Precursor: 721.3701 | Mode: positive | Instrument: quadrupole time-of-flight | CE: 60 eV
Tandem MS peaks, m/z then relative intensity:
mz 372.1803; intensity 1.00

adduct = [2M+Na]+
formula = C20H23N5O
